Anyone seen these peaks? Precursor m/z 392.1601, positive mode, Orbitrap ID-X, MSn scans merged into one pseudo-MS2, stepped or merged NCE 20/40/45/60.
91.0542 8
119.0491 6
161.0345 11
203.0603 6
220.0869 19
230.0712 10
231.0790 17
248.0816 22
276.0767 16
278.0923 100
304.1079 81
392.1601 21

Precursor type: [M+H]+. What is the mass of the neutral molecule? 391.1532. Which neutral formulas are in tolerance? C22H21N3O4 (-1.0 ppm), C21H24F2NO2P (+4.0 ppm), C15H18F5N7 (-4.0 ppm), C11H24ClF2N7O4 (-4.6 ppm); 54 CHNOPSFCl formulas within 5 ppm. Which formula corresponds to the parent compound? C22H21N3O4. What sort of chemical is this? Diazanaphthalenes / Benzodiazines. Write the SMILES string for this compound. C#Cc1cccc(Nc2ncnc3cc4c(cc23)OCCOCCOCCO4)c1. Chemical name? Icotinib.
